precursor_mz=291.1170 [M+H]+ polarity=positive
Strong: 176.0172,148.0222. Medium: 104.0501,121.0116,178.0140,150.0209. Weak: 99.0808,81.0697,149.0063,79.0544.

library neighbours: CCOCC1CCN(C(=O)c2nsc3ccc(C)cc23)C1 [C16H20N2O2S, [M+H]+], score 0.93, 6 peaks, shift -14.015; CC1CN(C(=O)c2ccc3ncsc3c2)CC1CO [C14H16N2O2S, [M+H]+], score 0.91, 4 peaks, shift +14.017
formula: C15H18N2O2S
fragments: 176.0172 C9H6NOS+; 148.0222 C8H6NS+
smiles: CC(NC(=O)c1sccc1-n1cccc1)C1CCCO1
instrument: Bruker timsTOF Pro 2
collision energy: 40 eV
ccs: 160.8
